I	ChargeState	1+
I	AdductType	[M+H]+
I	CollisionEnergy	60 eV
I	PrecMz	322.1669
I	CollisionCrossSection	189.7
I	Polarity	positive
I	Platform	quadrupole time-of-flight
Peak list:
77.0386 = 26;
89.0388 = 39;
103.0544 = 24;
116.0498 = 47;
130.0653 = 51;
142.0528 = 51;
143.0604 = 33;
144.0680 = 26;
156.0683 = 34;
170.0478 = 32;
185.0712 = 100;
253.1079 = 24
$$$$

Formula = C18H19N5O
Groups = aniline nitrogen; benzene ring; pyrimidine
Name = N-{4-[(6-methylpyridazin-3-yl)oxy]phenyl}-2-(propan-2-yl)pyrimidin-4-amine
Smiles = Cc1ccc(Oc2ccc(Nc3ccnc(C(C)C)n3)cc2)nn1
